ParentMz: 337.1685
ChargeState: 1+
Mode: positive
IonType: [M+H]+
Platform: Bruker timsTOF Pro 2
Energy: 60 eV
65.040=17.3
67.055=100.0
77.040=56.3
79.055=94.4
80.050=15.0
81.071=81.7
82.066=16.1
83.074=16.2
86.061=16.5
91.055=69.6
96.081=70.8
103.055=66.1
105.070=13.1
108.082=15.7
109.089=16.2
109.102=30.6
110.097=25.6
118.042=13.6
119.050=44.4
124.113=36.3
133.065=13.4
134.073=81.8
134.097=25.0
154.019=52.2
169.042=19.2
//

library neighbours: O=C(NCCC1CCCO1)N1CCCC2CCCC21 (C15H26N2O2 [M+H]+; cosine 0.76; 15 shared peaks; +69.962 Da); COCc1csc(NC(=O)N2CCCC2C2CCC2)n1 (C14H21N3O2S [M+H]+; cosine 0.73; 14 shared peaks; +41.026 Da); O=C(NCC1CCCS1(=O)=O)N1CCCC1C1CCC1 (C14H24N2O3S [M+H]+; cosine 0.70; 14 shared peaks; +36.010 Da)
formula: C18H25ClN2O2
fragments: 81.071 C6H9+, 79.055 C6H7+, 67.055 C5H7+
diagnostic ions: 91.055 = benzyl/tropylium, 77.040 = phenyl
smiles: COc1cc(CCNC(=O)N2CCCC3(CCC3)C2)ccc1Cl
